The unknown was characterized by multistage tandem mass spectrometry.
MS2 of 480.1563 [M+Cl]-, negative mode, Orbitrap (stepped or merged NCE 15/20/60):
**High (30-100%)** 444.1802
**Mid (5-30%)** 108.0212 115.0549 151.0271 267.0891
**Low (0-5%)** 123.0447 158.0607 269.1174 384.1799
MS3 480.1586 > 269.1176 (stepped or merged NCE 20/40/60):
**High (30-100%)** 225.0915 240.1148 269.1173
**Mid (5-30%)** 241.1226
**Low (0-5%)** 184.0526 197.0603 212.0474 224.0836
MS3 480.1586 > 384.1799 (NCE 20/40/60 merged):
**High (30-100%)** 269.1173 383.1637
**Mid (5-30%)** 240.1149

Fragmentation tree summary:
C27H27ClNO5- -(C10H10ClNO2)-> C17H17O3-
Elemental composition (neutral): C27H27NO5. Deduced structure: COc1ccc(C(=O)NC2(C(=O)O)Cc3ccccc3C2)cc1OCCc1cccc(C)c1.
